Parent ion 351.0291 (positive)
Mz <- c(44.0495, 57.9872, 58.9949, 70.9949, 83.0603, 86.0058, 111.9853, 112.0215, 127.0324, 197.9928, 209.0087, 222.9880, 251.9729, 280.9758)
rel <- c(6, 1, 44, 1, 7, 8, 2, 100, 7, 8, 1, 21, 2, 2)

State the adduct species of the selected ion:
[M+H]+
Possible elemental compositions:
C13H8F2N6S2 (-0.5 ppm), C12H10ClF3N4OS (+0.7 ppm), C15H3F5N4O (-2.5 ppm), C20H11FOS2 (-4.9 ppm); 72 CHNOPSFCl formulas within 5 ppm
Elemental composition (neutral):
C12H10ClF3N4OS
Putative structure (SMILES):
CC(N)c1ncc(C(=O)Nc2cc(C(F)(F)F)c(Cl)cn2)s1
MS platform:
Orbitrap ID-X
CE:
NCE 60%
